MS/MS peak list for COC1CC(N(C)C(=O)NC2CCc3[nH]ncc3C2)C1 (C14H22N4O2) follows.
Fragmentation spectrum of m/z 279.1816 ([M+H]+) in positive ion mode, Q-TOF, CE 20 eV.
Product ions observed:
116.107:100.0 85.065:23.9 84.081:14.3 279.182:11.2 164.082:5.2 121.077:3.4 142.087:3.0
Collision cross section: 166.5
